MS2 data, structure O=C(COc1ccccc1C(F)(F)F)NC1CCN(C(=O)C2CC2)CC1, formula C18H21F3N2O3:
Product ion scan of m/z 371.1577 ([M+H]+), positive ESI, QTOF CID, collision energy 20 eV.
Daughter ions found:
69.0337,2.5 C4H5O+
84.0810,9.7 C5H10N+
152.1079,61.8
285.1215,3.0 C14H16F3N2O+
303.1321,64.8 C14H18F3N2O2+
351.1514,2.7 C18H21F2N2O3+
371.1585,100.0 C18H22F3N2O3+
Ion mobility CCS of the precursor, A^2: 184.5
